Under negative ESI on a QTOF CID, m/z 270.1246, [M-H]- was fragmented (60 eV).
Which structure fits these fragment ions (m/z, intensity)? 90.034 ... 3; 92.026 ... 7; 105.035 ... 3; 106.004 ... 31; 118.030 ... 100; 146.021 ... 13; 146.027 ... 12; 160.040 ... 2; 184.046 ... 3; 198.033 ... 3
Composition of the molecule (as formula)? C15H17N3O2
Enter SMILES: COc1ccc(-c2nc(C#N)c(NCC(C)C)o2)cc1
